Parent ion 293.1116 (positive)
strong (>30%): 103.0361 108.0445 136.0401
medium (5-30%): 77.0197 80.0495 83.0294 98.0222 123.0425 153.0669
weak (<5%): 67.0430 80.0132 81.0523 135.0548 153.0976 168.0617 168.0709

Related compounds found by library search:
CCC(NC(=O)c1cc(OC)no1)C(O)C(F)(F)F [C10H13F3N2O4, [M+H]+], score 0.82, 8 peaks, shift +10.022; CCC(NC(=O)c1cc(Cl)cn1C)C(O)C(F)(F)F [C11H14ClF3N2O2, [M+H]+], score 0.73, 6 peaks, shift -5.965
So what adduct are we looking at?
[M+H]+
Formula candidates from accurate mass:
C15H17FN2OS (-0.8 ppm), C12H15F3N2O3 (+2.9 ppm), C17H18ClFO (+4.5 ppm), C6H16F3N6O2P (+6.4 ppm), C15H20N2S2 (-8.4 ppm); 37 CHNOPSFCl formulas within 10 ppm
Formula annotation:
C12H15F3N2O3
Major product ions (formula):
108.0445 C6H6NO+; 103.0361 C5H5F2+; 98.0222 C2H3F3N+
In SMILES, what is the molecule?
CCC(NC(=O)c1cc(C2CC2)no1)C(O)C(F)(F)F
Instrument:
Bruker timsTOF Pro 2
Energy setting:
40 eV
Collision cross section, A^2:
162.6
